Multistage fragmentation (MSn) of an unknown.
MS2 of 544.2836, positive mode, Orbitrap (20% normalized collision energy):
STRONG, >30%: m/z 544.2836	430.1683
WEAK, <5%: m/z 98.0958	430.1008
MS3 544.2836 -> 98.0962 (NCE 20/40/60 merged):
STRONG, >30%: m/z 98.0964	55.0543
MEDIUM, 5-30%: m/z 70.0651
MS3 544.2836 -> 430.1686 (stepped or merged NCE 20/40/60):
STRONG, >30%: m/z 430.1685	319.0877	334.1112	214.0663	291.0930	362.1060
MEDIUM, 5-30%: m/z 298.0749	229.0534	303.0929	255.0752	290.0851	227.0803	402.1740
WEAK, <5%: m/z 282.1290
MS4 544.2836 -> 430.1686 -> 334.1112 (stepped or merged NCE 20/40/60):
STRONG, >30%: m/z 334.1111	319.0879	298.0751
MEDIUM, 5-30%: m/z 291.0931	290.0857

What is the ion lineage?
C27H36F2N7O3+ -(C21H24F2N6O3)-> C6H12N+
C27H36F2N7O3+ -(C6H14N2)-> C21H22F2N5O3+ -(C6H8O)-> C15H14F2N5O2+
Adduct	[M+H]+
Formula	C27H35F2N7O3
Smiles	N1(C2CCCC2)CC(F)(F)C(=O)N(C)c2cnc(Nc3ccc(C(=O)NC4CCN(C)CC4)cc3OC)nc21
